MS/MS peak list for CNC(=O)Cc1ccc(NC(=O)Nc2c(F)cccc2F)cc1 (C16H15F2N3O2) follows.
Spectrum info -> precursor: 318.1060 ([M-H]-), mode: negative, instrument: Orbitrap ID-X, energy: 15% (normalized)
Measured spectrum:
<pre>
128.0310   0.096 <C6H4F2N->
132.0448   0.253 <C8H6NO->
163.0869   1.000 <C9H11N2O->
189.0661   0.278 <C10H9N2O2->
</pre>
